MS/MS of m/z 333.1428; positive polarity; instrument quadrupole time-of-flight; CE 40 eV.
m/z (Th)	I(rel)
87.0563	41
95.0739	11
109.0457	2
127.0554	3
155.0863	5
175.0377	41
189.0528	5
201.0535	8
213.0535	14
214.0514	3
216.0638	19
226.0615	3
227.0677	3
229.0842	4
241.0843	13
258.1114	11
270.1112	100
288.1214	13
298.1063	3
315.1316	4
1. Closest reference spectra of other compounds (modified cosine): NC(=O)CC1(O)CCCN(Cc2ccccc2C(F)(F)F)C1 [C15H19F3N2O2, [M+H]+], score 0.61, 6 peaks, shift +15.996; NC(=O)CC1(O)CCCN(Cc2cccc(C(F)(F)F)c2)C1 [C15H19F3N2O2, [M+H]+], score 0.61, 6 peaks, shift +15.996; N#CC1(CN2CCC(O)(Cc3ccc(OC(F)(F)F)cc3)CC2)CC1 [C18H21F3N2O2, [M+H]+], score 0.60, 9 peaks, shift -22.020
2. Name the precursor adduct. [M+H]+
3. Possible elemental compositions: C18H21FN2OS (-1.0 ppm), C15H19F3N2O3 (+2.2 ppm), C12H26ClFN2O3S (+5.6 ppm); 61 CHNOPSFCl formulas within 10 ppm
4. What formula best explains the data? C15H19F3N2O3
5. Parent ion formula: C15H20F3N2O3+
6. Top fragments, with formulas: 288.1214 C14H17F3NO2+, 270.1112 C14H15F3NO+, 216.0638 C10H9F3NO+, 175.0377 C8H6F3O+, 87.0563 C3H7N2O+
7. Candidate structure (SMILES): NC(=O)CN1CCC(O)(Cc2ccc(OC(F)(F)F)cc2)CC1
